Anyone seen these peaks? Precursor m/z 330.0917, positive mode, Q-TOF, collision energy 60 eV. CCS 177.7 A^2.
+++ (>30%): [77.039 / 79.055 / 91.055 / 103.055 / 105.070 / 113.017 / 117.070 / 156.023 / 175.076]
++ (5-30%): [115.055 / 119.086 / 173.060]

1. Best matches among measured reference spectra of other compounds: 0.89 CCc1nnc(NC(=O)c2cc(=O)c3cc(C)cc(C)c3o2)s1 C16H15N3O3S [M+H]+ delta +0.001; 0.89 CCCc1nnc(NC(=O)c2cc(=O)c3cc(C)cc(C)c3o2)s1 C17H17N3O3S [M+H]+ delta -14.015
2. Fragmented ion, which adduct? [M+H]+
3. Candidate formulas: C11H18F2NO6P (+1.3 ppm), C14H9F2N7O (+2.3 ppm), C16H15N3O3S (+3.1 ppm), C9H17F5NO4P (+8.8 ppm), C15H14F3NO4 (-9.3 ppm); 70 CHNOPSFCl formulas within 10 ppm
4. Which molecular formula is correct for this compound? C16H15N3O3S
5. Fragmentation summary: 175.076 C11H11O2+, 173.060 C11H9O2+, 156.023 C5H6N3OS+, 117.070 C9H9+, 115.055 C9H7+, 113.017 C4H5N2S+, 77.039 C6H5+
6. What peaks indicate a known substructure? 77.039 = phenyl
7. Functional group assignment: amide, benzene ring
8. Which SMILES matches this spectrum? C(C)c1nnc(NC(=O)c2cc(=O)c3c(C)cc(C)cc3o2)s1
9. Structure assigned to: N-(5-ethyl-1,3,4-thiadiazol-2-yl)-5,7-dimethyl-4-oxo-4H-chromene-2-carboxamide
